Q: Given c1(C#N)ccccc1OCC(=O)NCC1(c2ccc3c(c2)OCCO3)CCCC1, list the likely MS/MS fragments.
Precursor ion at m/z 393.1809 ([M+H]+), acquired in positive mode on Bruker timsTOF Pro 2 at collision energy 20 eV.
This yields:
m/z,intensidad,asignación
81.071,9,C6H9+
149.060,49,C9H9O2+
177.067,40,C9H9N2O2+
189.067,20,C10H9N2O2+
217.123,48,C14H17O2+
257.129,100,C15H17N2O2+
393.182,14,C23H25N2O4+
Collision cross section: 192.2
